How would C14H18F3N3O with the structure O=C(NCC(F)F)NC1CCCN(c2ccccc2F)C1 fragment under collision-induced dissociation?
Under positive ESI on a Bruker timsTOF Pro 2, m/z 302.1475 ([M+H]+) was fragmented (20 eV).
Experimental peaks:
s, > 30 %: 178.1034 [C8H14F2NO+] 195.1299 [C8H17F2N2O+] 302.1482 [C14H19F3N3O+] | m, 5–30 %: 221.1097 [C12H14FN2O+] | w, ≤ 5 %: 191.0997 [C8H13F2N2O+]
